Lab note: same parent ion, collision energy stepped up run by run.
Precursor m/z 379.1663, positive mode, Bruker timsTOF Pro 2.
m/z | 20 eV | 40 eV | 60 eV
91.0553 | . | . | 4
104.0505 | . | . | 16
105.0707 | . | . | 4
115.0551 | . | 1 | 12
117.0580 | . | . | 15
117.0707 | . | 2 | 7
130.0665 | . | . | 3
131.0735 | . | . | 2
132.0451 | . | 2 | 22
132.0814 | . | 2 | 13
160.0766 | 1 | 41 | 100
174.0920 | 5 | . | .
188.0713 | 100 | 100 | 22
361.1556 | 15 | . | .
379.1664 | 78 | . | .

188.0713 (C11H10NO2+) is most intense at low collision energy but is overtaken by 160.0766 (C10H10NO+) at high collision energy.
Adduct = [M+H]+
Fragments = 361.1556 C22H21N2O3+; 188.0713 C11H10NO2+; 160.0766 C10H10NO+; 132.0814 C9H10N+; 132.0451 C8H6NO+; 117.0580 C8H7N+; 115.0551 C9H7+; 104.0505 C7H6N+
Formula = C22H22N2O4
Smiles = O=C(O)C1CN(C(=O)c2cccc(N3CCCC3=O)c2)CC1c1ccccc1
